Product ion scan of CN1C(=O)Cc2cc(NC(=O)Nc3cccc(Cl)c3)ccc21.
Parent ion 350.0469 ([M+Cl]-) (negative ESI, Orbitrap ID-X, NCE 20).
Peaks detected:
BIG PEAKS, 30-100%:
187.0505 [C10H7N2O2-], 314.0695 [C16H13ClN3O2-]
MID-SIZE PEAKS, 5-30%:
126.0110 [C6H5ClN-], 161.0714 [C9H9N2O-]
SMALL PEAKS, 0-5%:
350.0461
